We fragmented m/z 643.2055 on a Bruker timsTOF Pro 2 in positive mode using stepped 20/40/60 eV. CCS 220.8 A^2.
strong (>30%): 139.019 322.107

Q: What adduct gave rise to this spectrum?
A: [2M+H]+
Q: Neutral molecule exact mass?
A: 321.0988
Q: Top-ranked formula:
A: C14H15F4NO3
Q: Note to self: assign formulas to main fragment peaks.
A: 139.019 C7H4FO2+
Q: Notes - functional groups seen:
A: amide, phenol, methoxy, benzene ring, piperidine, trifluoromethyl, aryl fluoride
Q: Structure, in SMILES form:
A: COC1(C(F)(F)F)CCCN(C(=O)c2cccc(O)c2F)C1
